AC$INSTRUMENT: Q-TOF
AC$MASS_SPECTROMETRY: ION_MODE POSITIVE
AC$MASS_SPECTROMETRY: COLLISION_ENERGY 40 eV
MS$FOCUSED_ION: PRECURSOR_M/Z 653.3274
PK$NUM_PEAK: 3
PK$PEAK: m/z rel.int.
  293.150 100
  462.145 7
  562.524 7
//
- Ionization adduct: [2M+Na]+
- Molecular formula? C16H21N5O2
- Precursor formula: C32H42N10NaO4+
